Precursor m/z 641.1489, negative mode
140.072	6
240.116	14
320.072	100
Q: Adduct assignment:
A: [2M-H]-
Q: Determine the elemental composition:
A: C14H15N3O4S
Q: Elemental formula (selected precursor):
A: C28H29N6O8S2-
Q: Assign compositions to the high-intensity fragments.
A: 140.072 C7H10NO2-
Q: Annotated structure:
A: O=C(O)C1CC2CCC1N2S(=O)(=O)c1c[nH]c2ncccc12
Q: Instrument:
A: Bruker timsTOF Pro 2
Q: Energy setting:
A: 20/40/60 eV combined
Q: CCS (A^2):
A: 239.5
